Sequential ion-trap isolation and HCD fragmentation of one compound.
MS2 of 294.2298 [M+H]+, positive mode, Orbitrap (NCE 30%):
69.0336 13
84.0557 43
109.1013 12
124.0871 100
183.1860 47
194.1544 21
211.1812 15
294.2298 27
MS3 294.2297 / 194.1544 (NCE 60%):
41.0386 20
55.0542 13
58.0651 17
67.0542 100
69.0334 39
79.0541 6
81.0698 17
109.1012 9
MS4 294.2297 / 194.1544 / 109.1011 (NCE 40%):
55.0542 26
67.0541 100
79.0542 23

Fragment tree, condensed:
C15H28N5O+, minus C3H8N4 gives C12H20NO+, minus C4H7NO gives C8H13+
Formula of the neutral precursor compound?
C15H27N5O
Suggested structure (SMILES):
CC(C)(C(=O)NCC1CCC(CN)CC1)n1ccc(N)n1
What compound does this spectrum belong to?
2-(3-amino-1H-pyrazol-1-yl)-2-methyl-N-{[(1r,4r)-4-(aminomethyl)cyclohexyl]methyl}propanamide
